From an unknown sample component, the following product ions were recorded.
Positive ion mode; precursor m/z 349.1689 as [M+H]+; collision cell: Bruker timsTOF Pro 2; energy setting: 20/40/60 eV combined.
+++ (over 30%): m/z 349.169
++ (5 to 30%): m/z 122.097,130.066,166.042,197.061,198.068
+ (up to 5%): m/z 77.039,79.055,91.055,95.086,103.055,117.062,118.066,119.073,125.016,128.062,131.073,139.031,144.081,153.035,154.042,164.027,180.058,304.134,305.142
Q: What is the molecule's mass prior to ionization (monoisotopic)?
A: 348.1605
Q: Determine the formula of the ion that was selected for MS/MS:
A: C19H26ClN2O2+
Q: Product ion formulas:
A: 305.142 C17H22ClN2O+, 198.068 C10H13ClNO+, 166.042 C9H9ClN+, 154.042 C8H9ClN+, 139.031 C8H8Cl+, 131.073 C9H9N+, 130.066 C9H8N+, 122.097 C8H12N+
Q: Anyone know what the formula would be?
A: C19H25ClN2O2
Q: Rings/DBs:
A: 8
Q: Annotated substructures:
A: tertiary amine, nitrile, benzene ring, morpholine, aryl chloride
Q: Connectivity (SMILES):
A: N#CC1(CCCN2CCOC(c3cccc(Cl)c3)C2)CCOCC1
